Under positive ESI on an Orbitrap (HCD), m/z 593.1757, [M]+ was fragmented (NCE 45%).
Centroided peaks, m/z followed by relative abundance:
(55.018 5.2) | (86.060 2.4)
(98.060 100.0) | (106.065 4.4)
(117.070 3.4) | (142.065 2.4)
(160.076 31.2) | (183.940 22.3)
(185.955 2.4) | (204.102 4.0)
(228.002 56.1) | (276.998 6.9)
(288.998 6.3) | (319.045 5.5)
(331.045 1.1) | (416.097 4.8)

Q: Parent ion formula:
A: C30H34BrN4O4+
Q: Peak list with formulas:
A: 228.002 C9H11BrNO+; 160.076 C10H10NO+; 98.060 C5H8NO+
Q: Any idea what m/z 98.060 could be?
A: C5H8NO+
Q: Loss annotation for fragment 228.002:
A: C21H23N3O3
Q: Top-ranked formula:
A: C30H34BrN4O4+
Q: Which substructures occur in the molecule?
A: amide, carbamate, benzene ring, pyridine, aryl bromide
Q: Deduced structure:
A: CCC[n+]1cc(Br)cc(C(=O)N(CCC(=O)NCCOC(=O)N2CCc3ccccc3C2)c2ccccc2)c1
